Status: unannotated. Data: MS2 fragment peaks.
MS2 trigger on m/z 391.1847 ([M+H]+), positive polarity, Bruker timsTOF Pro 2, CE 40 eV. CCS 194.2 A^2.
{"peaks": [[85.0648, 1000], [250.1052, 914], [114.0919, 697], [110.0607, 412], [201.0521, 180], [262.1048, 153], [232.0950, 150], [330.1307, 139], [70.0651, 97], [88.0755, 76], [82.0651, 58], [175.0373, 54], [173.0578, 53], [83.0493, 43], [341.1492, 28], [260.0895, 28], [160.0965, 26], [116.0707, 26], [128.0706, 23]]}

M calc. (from [M+H]+): 391.1847 - 1.0073 = 390.1774 Da
Accurate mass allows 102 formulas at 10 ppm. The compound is C18H25F3N2O4 (+2.0 ppm, 6 rings plus double bonds).
Assign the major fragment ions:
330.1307 C16H19F3NO3+, loss of C2H7NO
262.1048 C12H15F3NO2+, loss of C6H11NO2
250.1052 C11H15F3NO2+, loss of C7H11NO2
232.0950 C11H13F3NO+, loss of C7H13NO3
201.0521 C10H8F3O+, loss of C8H18N2O3
114.0919 C6H12NO+, loss of C12H14F3NO3
85.0648 C5H9O+, loss of C13H17F3N2O3
Proposed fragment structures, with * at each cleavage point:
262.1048 *C(=O)N(C)CC(*)COc1ccc(C(F)(F)F)cc1
250.1052 *N(C)CC(O)COc1ccc(C(F)(F)F)cc1
232.0950 *C(COc1ccc(C(F)(F)F)cc1)CN(*)C
201.0521 *CC(*)COc1ccc(C(F)(F)F)cc1
Annotation: COC1(C(=O)N(C)CC(O)COc2ccc(C(F)(F)F)cc2)CCNCC1, C18H25F3N2O4
